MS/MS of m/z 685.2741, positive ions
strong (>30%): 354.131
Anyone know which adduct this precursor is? [2M+Na]+. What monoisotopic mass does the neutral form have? 331.1420. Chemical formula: C18H21NO5. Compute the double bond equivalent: 9. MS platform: Bruker timsTOF Pro 2. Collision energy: 20 eV. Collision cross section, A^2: 255.8.
